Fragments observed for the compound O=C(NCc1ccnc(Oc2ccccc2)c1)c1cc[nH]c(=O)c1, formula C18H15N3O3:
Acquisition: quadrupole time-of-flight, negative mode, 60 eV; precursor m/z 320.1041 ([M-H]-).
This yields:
93.0353 / 100 C6H5O-; 94.0303 / 59 C5H4NO-; 104.0476 / 6; 170.0591 / 4
